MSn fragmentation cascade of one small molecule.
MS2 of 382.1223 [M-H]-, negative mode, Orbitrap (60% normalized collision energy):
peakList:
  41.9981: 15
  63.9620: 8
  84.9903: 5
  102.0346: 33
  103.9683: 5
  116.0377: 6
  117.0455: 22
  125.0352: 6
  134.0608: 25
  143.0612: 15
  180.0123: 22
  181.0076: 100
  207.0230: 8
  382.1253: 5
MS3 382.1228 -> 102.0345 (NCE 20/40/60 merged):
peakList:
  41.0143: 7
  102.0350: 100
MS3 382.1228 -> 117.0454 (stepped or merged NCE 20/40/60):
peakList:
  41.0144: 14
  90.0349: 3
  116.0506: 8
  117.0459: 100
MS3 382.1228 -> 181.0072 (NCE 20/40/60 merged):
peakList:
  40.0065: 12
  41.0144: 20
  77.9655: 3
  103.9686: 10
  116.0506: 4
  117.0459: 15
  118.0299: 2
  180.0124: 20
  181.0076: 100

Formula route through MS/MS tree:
C20H20N3O3S- -(C13H16N2O3S)-> C7H4N-
C20H20N3O3S- -(C13H15NO3S)-> C7H5N2-
C20H20N3O3S- -(C13H15NO)-> C7H5N2O2S-
FORMULA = C20H21N3O3S
SMILES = Cc1ccc(C(=O)N2CCC(N=C3NS(=O)(=O)c4ccccc43)CC2)cc1
